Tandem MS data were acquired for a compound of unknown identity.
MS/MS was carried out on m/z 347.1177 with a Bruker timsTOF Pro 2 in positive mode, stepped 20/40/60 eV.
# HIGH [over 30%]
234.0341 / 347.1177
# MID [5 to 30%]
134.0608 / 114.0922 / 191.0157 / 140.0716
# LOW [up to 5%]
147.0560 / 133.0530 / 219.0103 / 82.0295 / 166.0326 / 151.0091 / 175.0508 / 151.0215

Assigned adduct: [M+H]+. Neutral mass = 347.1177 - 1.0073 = 346.1104 Da.
formula_candidates=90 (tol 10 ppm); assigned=C16H18N4O3S; error=+1.3 ppm; rdbe=10
Working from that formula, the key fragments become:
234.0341 C10H8N3O2S+, loss of C6H11NO
140.0716 C7H10NO2+, loss of C9H9N3OS
114.0922 C6H12NO+, loss of C10H7N3O2S
82.0295 C4H4NO+, loss of C12H15N3O2S
The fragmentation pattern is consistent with COc1ccc(-c2nnc(NC(=O)N3CC4CCC(C3)O4)s2)cc1, formula C16H18N4O3S.
